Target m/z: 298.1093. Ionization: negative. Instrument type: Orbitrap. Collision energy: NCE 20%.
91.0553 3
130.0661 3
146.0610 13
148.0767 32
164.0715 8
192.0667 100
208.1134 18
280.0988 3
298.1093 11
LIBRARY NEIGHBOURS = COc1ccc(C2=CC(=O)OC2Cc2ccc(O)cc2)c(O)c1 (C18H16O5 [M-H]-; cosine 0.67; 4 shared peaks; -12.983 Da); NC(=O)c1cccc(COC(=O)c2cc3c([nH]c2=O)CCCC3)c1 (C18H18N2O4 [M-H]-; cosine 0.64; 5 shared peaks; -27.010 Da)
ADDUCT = [M+HCOO]-
FORMULA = C16H15NO2
FRAGMENTS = 208.1134 C15H14N-; 164.0715 C9H10NO2-; 148.0767 C9H10NO-; 146.0610 C9H8NO-
SMILES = O=C1CNC(c2ccccc2)C(c2ccccc2)O1
